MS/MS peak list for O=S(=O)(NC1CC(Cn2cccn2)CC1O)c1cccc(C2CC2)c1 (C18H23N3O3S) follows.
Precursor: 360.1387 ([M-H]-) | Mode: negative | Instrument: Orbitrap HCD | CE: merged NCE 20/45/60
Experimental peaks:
30-100% | 132.081 [C9H10N-],196.043 [C9H10NO2S-],360.138 [C18H22N3O3S-]
5-30% | 63.962 [O2S-],67.030 [C3H3N2-],79.981 [H2NO2S-],181.032 [C9H9O2S-]
0-5% | 133.065
